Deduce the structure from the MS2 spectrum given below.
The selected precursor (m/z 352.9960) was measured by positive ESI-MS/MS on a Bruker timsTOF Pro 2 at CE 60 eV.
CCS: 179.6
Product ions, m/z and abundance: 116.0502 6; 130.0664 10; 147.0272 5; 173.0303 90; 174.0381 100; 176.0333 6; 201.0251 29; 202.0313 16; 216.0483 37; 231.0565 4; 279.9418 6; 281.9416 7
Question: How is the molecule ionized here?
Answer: [M+H]+
Question: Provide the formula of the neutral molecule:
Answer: C14H13BrN2O2S
Question: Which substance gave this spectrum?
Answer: 2-[2-(3-bromo-4-methoxyphenyl)ethenyl]-N-methyl-1,3-thiazole-5-carboxamide
Question: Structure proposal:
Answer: CNC(=O)c1cnc(C=Cc2ccc(OC)c(Br)c2)s1
